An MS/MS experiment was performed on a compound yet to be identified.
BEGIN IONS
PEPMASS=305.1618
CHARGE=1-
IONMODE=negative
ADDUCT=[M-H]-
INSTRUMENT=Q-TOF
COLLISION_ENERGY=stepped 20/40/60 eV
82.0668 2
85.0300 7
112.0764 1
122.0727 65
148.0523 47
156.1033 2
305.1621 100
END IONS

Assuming [M-H]-, what neutral mass results? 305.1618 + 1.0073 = 306.1691 Da.
Q: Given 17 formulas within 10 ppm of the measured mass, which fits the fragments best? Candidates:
C15H22N4O3 -0.4 ppm, 100%
C12H23FN4O4 -4.1 ppm, 100%
C13H27N2O4P -5.8 ppm, 100%
C11H18N10O +8.4 ppm, 100%
Tie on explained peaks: C15H22N4O3 vs C11H18N10O. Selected C15H22N4O3 at -0.4 ppm, RDBE 7.
Reading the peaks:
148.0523 C7H6N3O-, loss of C8H15NO2
122.0727 C6H8N3-, loss of C9H13NO3
85.0300 C4H5O2-, loss of C11H16N4O
Suggested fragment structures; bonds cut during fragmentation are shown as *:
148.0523 *C(=O)Nc1cc(C)c(C)nn1
122.0727 *Nc1cc(C)c(C)nn1
85.0300 *OC1(*)CCOC1
Structure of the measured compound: N-(5,6-dimethylpyridazin-3-yl)-7-methyl-2,6-dioxa-9-azaspiro[4.5]decane-9-carboxamide, C15H22N4O3, Cc1cc(NC(=O)N2CC(C)OC3(CCOC3)C2)nnc1C.
